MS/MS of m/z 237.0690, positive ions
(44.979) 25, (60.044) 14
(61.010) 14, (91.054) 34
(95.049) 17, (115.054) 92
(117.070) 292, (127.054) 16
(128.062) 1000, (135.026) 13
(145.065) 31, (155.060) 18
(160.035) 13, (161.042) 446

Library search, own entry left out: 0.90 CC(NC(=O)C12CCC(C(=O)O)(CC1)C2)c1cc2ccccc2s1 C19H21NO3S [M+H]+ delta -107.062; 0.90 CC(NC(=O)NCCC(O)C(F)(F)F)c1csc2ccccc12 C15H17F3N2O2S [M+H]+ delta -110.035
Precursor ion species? [M+H]+
Empirical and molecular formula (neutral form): C11H12N2O2S
For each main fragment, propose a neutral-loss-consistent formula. 161.042 C10H9S+
Anyone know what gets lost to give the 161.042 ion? CH4N2O2
Name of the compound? Zileuton
Resolved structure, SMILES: CC(c1cc2ccccc2s1)N(O)C(N)=O
Instrument: Orbitrap ID-X
Which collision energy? NCE 60%
